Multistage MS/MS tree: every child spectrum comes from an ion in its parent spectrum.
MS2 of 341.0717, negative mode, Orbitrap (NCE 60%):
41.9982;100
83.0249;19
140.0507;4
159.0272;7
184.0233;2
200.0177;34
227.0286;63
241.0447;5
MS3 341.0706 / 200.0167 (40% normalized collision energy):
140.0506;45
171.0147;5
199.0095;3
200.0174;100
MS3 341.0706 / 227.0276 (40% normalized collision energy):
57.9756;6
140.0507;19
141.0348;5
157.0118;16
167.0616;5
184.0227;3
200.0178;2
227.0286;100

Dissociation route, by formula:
C16H13N4O3S-, minus C4H6N2O2 gives C12H7N2OS-
Adduct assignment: [M-H]-. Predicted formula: C16H14N4O3S. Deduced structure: CNC(=O)NC(=O)Cn1cnc2sc(-c3ccccc3)cc2c1=O.
